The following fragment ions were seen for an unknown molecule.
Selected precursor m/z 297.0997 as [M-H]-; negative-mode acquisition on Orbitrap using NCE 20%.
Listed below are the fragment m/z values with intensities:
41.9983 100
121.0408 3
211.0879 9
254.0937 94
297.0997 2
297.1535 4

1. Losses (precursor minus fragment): CHNO (isocyanic acid) to 254.0937
2. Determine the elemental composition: C15H14N4O3
3. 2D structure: NC(=O)c1cccc(C(=O)NC(C(N)=O)c2ccccc2)n1
4. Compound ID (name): N2-[carbamoyl(phenyl)methyl]pyridine-2,6-dicarboxamide
